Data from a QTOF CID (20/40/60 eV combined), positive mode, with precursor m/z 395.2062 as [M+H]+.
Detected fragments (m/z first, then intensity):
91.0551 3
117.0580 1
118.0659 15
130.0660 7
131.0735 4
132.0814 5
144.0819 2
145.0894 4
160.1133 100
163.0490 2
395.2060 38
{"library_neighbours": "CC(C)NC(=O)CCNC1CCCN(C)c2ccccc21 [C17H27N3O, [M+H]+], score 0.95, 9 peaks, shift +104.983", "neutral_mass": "394.1980", "candidate_formulas": "C20H25F3N4O (+2.2 ppm), C19H36Cl2N2S (+3.3 ppm), C14H28ClFN8O2 (-4.7 ppm), C16H32Cl2N6O (-6.4 ppm); 78 CHNOPSFCl formulas within 10 ppm", "formula": "C20H25F3N4O", "precursor_ion": "C20H26F3N4O+", "rdbe": "9", "groups": "amide, aniline nitrogen, benzene ring, pyrazole, trifluoromethyl", "smiles": "c1(C(F)(F)F)nn(C)cc1CN(C)C(=O)CCN1c2ccccc2CCC1C"}
